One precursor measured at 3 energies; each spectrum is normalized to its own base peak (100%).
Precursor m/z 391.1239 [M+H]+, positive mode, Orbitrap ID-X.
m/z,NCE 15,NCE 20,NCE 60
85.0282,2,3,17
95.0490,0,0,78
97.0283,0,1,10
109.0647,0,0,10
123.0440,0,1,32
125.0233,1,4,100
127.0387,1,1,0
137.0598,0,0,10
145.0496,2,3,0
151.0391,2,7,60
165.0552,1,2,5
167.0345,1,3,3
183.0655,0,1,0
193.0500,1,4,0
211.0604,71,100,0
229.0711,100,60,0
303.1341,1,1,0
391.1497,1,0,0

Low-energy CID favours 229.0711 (C10H13O6+), whereas high-energy CID favours 125.0233 (C6H5O3+).
Q: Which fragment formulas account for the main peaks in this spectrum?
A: 229.0711 C10H13O6+; 211.0604 C10H11O5+; 151.0391 C8H7O3+; 137.0598 C8H9O2+; 125.0233 C6H5O3+; 123.0440 C7H7O2+; 97.0283 C5H5O2+; 95.0490 C6H7O+
Q: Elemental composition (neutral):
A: C16H22O11
Q: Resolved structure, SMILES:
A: C1(O)C(CO)OC(OC2OC=C(C(=O)O)C3CC(=O)OC(C)C23)C(O)C1O
